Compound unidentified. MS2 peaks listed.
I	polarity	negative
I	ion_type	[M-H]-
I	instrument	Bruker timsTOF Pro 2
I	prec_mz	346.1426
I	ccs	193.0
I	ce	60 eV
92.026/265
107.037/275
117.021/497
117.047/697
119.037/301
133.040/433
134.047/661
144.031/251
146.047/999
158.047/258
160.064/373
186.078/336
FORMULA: C18H17N7O
GROUPS: benzene ring, piperidine, imidazole, pyrimidine
SMILES: c1ccc(-c2noc(C3CCN(c4ncnc5nc[nH]c45)CC3)n2)cc1
